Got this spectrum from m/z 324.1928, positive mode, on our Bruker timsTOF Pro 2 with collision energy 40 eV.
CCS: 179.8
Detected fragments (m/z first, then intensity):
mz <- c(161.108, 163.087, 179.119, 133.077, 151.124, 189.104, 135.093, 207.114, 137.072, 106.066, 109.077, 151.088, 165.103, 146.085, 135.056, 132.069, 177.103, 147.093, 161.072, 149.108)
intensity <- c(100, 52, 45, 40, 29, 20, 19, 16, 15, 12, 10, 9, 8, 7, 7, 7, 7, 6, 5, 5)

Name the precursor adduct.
[M+H]+
Monoisotopic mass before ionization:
323.1845
Parent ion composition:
C16H26N3O4+
Formula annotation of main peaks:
179.119 C10H15N2O+; 163.087 C9H11N2O+; 161.108 C10H13N2+
Composition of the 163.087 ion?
C9H11N2O+
The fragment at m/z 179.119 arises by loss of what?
C6H11NO3
Formula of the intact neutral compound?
C16H25N3O4
What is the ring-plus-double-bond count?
6
Annotated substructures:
amide; methoxy; pyrazole
SMILES:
c1(C2CCOCC2)nn(CC)cc1C(=O)NC1COCC1OC
